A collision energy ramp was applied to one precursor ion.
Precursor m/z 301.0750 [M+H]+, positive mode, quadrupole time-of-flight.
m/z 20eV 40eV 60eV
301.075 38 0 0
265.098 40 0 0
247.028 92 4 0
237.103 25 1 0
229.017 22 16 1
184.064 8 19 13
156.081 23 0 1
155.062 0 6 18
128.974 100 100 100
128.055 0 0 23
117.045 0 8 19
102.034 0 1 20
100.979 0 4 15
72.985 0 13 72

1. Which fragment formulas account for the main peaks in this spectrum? 265.098 C16H13N2O2+, 247.028 C12H8ClN2O2+, 237.103 C15H13N2O+, 229.017 C12H6ClN2O+, 184.064 C11H8N2O+, 156.081 C11H10N+, 128.974 C5H2ClO2+, 117.045 C7H5N2+
2. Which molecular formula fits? C16H13ClN2O2
3. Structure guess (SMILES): N#Cc1ccccc1N(C(=O)c1ccc(Cl)o1)C1CCC1
4. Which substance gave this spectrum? 5-chloro-N-(2-cyanophenyl)-N-cyclobutylfuran-2-carboxamide
